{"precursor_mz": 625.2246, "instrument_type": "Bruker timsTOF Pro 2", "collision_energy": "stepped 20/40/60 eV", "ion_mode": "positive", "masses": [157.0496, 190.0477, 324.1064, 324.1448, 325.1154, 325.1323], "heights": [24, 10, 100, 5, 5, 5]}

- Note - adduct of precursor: [2M+Na]+
- What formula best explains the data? C14H15N5O3
- Deduced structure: C(COC)(NC(=O)Nc1nnc2ccccn12)c1ccco1
- Proper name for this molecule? 1-[1-(furan-2-yl)-2-methoxyethyl]-3-{[1,2,4]triazolo[4,3-a]pyridin-3-yl}urea
